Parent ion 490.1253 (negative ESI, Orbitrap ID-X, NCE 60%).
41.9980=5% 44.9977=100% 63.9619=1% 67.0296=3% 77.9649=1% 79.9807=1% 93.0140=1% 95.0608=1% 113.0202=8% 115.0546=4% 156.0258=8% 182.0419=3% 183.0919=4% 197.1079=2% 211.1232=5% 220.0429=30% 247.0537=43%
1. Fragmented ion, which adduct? [M+HCOO]-
2. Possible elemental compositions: C22H21F2N3O3S (-0.2 ppm), C20H23F4N3S2 (+0.3 ppm), C30H17F2NO (-1.6 ppm), C18H33Cl2NO3S2 (-1.8 ppm); 123 CHNOPSFCl formulas within 5 ppm
3. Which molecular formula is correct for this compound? C22H21F2N3O3S
4. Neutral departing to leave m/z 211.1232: C9H7F2NO5S
5. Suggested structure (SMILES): CC1=C(c2ccccc2)S(=O)(=O)N=C1N1CCCN(C(=O)c2cc(F)cc(F)c2)CC1
6. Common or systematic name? (3,5-DIFLUOROPHENYL)[4-(4-METHYL-1,1-DIOXIDO-5-PHENYL-3-ISOTHIAZOLYL)-1,4-DIAZEPAN-1-YL]METHANONE
